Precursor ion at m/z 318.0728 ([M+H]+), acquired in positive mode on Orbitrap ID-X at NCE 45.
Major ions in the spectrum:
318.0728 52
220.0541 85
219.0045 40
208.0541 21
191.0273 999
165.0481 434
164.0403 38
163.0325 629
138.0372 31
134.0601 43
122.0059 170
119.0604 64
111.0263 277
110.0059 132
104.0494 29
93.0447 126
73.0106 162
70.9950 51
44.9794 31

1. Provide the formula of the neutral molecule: C15H15N3OS2
2. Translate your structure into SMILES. c1ccn(-c2nc(C)c(C(=O)NCCc3ccsc3)s2)c1
